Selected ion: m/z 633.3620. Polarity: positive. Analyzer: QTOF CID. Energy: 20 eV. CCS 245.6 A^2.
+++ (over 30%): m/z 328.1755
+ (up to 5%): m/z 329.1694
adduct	[2M+Na]+
neutral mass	305.1852
formula	C15H23N5O2
fragments	328.1755 C15H23N5NaO2+
